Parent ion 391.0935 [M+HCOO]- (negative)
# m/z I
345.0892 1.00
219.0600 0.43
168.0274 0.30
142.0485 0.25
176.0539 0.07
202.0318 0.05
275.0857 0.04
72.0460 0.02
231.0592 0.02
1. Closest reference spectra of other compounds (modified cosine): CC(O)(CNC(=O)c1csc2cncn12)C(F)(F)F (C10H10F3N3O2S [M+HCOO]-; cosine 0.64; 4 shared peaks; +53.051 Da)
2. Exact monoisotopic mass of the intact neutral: 346.0963
3. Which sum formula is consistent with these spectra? C15H17F3N2O2S
4. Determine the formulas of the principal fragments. 345.0892 C15H16F3N2O2S-; 275.0857 C14H15N2O2S-; 176.0539 C10H10NS-; 168.0274 C5H5F3NO2-; 142.0485 C4H7F3NO-
5. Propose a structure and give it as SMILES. CC(NC(=O)NCCC(O)C(F)(F)F)c1csc2ccccc12
6. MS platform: Bruker timsTOF Pro 2
7. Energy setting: 20 eV
8. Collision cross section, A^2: 186.1
